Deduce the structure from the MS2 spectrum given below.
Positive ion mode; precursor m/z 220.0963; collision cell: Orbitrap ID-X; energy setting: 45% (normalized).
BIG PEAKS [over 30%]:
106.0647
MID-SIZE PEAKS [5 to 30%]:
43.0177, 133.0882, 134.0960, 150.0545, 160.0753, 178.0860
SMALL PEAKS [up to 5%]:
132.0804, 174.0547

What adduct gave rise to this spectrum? [M+H]+. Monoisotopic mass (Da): 219.0895. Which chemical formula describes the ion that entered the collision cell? C12H14NO3+. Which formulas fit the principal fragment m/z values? 160.0753 C10H10NO+, 150.0545 C8H8NO2+, 134.0960 C9H12N+, 106.0647 C7H8N+, 43.0177 C2H3O+. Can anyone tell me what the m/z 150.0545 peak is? C8H8NO2+. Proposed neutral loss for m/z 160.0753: C2H4O2. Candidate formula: C12H13NO3. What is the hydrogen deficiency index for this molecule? 7. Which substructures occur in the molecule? carboxylic acid; amide; benzene ring. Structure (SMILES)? C1CCN(C(C)=O)c2ccc(C(=O)O)cc21. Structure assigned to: 1-acetyl-1,2,3,4-tetrahydroquinoline-6-carboxylic acid.
